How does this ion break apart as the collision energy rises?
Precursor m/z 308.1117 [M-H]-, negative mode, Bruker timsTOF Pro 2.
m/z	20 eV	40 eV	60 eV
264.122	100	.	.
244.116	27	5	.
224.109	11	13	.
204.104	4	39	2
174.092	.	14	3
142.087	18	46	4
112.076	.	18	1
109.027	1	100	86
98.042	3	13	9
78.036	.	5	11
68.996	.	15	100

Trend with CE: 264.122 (C12H17F3NO2-) dominant early, 68.996 (CF3-) dominant late.
fragments: 264.122 C12H17F3NO2-, 224.109 C12H15FNO2-, 174.092 C11H12NO-, 142.087 C7H12NO2-, 112.076 C6H10NO-, 109.027 C4H4F3-, 68.996 CF3-
formula: C13H18F3NO4
smiles: CC1(C(=O)N2CCC(C(=O)O)(C(F)(F)F)C2)CCCOC1
